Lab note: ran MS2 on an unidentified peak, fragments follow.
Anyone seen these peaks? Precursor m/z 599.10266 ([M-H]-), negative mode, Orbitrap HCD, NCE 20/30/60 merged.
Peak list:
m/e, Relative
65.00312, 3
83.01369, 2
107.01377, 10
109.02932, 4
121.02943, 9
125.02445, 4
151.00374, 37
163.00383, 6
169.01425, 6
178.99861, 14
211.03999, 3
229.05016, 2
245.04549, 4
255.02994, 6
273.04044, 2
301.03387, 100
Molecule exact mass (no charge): 600.1115. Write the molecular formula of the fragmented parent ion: C28H23O15-. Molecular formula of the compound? C28H24O15. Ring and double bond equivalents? 17. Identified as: 2''-O-Galloylquercitrin. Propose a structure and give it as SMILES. CC1OC(Oc2c(-c3ccc(O)c(O)c3)oc3cc(O)cc(O)c3c2=O)C(OC(=O)c2cc(O)c(O)c(O)c2)C(O)C1O. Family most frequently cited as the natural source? Polygonaceae.
